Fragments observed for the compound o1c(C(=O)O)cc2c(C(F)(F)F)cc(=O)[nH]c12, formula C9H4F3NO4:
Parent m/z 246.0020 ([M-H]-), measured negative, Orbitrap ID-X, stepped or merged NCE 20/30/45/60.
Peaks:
89.9982 8
106.0096 11
134.0046 17
154.0106 49
159.0058 9
174.0167 21
202.0113 54
246.0012 100
